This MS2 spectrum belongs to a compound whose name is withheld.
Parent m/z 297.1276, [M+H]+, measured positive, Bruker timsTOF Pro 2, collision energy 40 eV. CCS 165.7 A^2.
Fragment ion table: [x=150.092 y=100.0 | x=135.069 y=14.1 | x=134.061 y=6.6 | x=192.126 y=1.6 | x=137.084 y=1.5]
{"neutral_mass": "296.1195", "precursor_ion": "C14H21N2O3S+", "formula": "C14H20N2O3S", "smiles": "COc1ccccc1N1CCN(S(=O)(=O)C2CC2)CC1", "name": "1-(cyclopropanesulfonyl)-4-(2-methoxyphenyl)piperazine"}
